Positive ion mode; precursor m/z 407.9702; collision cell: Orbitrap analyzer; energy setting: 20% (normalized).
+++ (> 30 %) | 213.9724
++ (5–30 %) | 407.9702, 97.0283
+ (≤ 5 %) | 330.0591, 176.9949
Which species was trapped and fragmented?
[M+H]+
Which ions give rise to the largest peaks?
213.9724 C5H5BrN5+; 176.9949 C5H6O5P+; 97.0283 C5H5O2+
Proposed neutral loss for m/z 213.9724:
C5H7O6P
Give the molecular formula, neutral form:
C10H11BrN5O6P
Rings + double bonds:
8
Chemical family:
Purine nucleotides / Cyclic purine nucleotides
Please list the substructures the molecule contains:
alcohol, phosphate, imidazole, pyrimidine, aryl bromide
Identify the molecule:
8-Br-cAMP
Structure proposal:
Nc1ncnc2c1nc(Br)n2C1OC2COP(=O)(O)OC2C1O
